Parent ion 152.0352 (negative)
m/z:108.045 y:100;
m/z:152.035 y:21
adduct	[M-H]-
formula	C7H7NO3
precursor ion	C7H6NO3-
rdbe	5
class	Benzene and substituted derivatives / Benzoic acids and derivatives
name	3-Amino-4-hydroxybenzoic acid
smiles	Nc1cc(C(=O)O)ccc1O
instrument	Orbitrap ID-X
collision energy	NCE 20
